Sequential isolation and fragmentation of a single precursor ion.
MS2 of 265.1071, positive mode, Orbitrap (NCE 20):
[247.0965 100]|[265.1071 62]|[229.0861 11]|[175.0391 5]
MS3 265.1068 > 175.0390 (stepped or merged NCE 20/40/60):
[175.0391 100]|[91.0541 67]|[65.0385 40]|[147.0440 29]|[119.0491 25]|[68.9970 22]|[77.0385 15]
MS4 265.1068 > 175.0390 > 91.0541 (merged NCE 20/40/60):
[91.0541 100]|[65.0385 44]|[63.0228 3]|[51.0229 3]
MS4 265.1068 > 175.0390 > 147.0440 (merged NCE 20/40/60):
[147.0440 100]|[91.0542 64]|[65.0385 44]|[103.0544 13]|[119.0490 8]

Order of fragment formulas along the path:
C14H17O5+ -(C4H10O2)-> C10H7O3+ -(CO)-> C9H7O2+
- Precursor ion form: [M+H]+
- Identify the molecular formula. C14H16O5
- Compound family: Coumarins and derivatives
- Molecular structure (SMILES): CC(C)(O)C(O)Cc1cc2ccc(=O)oc2cc1O
- Name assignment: (+)-Peusedanol
- Identify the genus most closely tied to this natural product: Peucedanum
